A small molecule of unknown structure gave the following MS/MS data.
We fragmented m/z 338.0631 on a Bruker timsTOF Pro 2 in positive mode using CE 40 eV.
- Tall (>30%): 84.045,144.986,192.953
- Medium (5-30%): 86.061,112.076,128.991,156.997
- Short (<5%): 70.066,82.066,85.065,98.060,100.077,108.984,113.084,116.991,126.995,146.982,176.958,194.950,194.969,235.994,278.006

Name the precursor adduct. [M+H]+. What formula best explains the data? C13H17ClFNO4S. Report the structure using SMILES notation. COCCC1COCCN1S(=O)(=O)c1c(F)cccc1Cl.
